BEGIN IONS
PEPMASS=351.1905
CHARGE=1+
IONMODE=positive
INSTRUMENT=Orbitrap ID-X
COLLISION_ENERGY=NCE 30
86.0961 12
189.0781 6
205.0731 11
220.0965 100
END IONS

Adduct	[M+H]+
Candidate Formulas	C13H26F4N2O4 (+1.0 ppm), C11H23FN8O4 (+1.7 ppm), C18H26N2O5 (-2.7 ppm), C17H29F2O3P (+2.8 ppm), C18H32ClFOS (-4.1 ppm); 20 CHNOPSFCl formulas within 5 ppm
Formula	C18H26N2O5
Precursor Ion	C18H27N2O5+
Diagnostic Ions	86.0961 = leucine/isoleucine immonium
Class	Organic acids and derivatives > Carboxylic acids and derivatives
Smiles	COc1cc2c(cc1OC)CN(C(=O)NC(CC(C)C)C(=O)O)CC2
